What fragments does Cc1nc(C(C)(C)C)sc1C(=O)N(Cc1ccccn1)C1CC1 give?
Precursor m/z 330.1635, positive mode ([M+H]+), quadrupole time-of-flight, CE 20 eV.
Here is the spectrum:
<pre>
330.164;36
184.061;5
182.064;100
175.087;6
</pre>
